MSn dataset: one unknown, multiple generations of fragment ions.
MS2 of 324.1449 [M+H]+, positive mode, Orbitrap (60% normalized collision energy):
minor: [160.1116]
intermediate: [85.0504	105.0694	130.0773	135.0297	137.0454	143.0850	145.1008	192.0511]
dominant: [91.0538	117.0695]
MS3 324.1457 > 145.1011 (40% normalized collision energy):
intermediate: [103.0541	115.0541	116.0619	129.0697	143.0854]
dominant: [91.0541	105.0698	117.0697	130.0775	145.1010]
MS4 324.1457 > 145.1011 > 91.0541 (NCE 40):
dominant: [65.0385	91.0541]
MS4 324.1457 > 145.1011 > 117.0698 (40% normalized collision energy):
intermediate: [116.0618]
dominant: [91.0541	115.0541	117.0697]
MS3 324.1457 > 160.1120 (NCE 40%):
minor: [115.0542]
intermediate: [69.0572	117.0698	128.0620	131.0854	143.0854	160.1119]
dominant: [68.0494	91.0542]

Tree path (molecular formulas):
C17H18N5O2+ -(C6H5N5O2)-> C11H13+ -(C4H6)-> C7H7+
C17H18N5O2+ -(C6H5N5O2)-> C11H13+ -(C2H4)-> C9H9+
C17H18N5O2+ -(C6H4N4O2)-> C11H14N+
{"formula": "C17H17N5O2", "smiles": "O=C(c1cc(=O)n2[nH]cnc2n1)N1CCC(Cc2ccccc2)C1"}
